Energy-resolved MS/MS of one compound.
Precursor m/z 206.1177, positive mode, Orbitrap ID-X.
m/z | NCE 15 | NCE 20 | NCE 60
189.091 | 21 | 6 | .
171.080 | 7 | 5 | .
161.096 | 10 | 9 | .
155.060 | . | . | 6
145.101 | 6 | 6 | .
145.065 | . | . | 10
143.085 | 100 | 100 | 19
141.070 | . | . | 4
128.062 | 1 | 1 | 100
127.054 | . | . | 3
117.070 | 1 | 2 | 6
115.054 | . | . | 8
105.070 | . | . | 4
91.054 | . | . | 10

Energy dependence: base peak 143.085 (C11H11+) at low CE -> 128.062 (C10H8+) at high CE.
{"adduct": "[M+H]+", "fragments": "189.091 C12H13O2+; 161.096 C11H13O+; 143.085 C11H11+; 128.062 C10H8+", "formula": "C12H15NO2", "class": "Carboxylic acids and derivatives", "smiles": "NC1(C(=O)O)CCCCc2ccccc21"}
